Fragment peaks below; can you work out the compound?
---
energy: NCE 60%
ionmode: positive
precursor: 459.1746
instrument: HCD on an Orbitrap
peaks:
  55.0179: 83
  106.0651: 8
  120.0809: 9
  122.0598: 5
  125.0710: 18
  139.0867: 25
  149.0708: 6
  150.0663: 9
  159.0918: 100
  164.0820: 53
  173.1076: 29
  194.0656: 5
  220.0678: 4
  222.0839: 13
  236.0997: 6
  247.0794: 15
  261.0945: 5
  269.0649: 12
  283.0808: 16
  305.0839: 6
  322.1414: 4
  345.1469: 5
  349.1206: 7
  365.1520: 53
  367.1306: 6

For [M+H]+ the neutral molecule weighs 459.1746 - 1.0073 = 458.1673.
formula_candidates=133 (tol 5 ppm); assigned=C22H21F3N6O2; error=-1.1 ppm; rdbe=14
Interpretation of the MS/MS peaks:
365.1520 C19H18FN6O+, loss of C3H4F2O
283.0808 C12H10F3N4O+, loss of C10H12N2O
247.0794 C12H9F2N4+, loss of C10H13FN2O2
159.0918 C10H11N2+, loss of C12H11F3N4O2
139.0867 C7H11N2O+, loss of C15H11F3N4O
125.0710 C6H9N2O+, loss of C16H13F3N4O
55.0179 C3H3O+, loss of C19H19F3N6O
Observed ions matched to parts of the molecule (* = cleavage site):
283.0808 *c1nc(Nc2cc(OC)ncc2C)ncc1C(F)(F)F
139.0867 *Nc1cc(OC)ncc1C
55.0179 *C(=O)C=C
How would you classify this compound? Anilides
Hence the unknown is C=CC(=O)Nc1cc(C)ccc1Nc1nc(Nc2cc(OC)ncc2C)ncc1C(F)(F)F, corresponding to C22H21F3N6O2.
